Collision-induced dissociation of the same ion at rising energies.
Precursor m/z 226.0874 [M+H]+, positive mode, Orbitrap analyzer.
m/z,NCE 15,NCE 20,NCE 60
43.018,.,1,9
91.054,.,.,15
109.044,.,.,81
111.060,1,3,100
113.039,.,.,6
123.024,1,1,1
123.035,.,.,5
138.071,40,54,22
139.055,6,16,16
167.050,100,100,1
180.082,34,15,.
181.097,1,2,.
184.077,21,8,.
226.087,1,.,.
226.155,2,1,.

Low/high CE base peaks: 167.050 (C9H8FO2+) / 111.060 (C7H8F+).
What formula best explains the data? C11H12FNO3. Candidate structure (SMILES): c1(C(NC(C)=O)C(=O)O)ccc(F)c(C)c1.
